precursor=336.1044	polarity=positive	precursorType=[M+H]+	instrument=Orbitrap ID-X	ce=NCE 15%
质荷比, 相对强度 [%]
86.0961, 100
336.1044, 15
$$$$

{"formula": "C15H18ClN5S", "precursor_ion": "C15H19ClN5S+", "fragments": "86.0961 C5H12N+", "smiles": "CCN(CC)Cc1nnc2sc(Cc3ccc(Cl)cc3)nn12", "name": "N-{[6-(4-chlorobenzyl)[1,2,4]triazolo[3,4-b][1,3,4]thiadiazol-3-yl]methyl}-N-ethylethanamine"}
